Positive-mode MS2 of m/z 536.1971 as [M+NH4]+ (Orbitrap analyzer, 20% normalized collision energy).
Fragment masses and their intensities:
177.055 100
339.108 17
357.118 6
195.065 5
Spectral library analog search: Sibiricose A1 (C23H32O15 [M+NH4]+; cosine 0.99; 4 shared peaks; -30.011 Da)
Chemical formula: C22H30O14
Degree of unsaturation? 8
How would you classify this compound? Phenylpropanoids and polyketides > Cinnamic acids and derivatives > Hydroxycinnamic acids and derivatives
Which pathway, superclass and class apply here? Shikimates and Phenylpropanoids; Phenylpropanoids (C6-C3); Cinnamic acids and derivatives
Common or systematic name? Arillatose B
Give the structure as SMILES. COc1cc(C=CC(=O)OCC2OC(OC3(CO)OC(CO)C(O)C3O)C(O)C(O)C2O)ccc1O
Which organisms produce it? Beta vulgaris
